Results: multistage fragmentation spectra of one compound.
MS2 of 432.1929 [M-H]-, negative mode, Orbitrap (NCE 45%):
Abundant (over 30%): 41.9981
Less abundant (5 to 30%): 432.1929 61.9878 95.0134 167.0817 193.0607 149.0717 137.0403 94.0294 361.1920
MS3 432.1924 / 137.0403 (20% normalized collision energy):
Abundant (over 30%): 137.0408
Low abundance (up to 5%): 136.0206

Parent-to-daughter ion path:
C25H26N3O4-, minus C14H21N3O4 gives C11H5-
Formula: C25H27N3O4
Smiles: CC1Cc2cc(-c3ccc(CNC(=O)C4CCC5(CC4)NC(=O)NC5=O)cc3)ccc2O1
